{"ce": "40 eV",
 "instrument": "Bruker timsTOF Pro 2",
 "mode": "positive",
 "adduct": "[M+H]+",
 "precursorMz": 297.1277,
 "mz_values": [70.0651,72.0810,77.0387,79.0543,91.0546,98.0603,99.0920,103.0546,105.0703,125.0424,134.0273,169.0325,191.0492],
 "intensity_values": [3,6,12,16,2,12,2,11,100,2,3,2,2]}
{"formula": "C14H20N2O3S", "smiles": "Cc1ccc(C)c(S(=O)(=O)NCC(=O)N2CCCC2)c1", "name": "2,5-dimethyl-N-[2-oxo-2-(pyrrolidin-1-yl)ethyl]benzene-1-sulfonamide"}
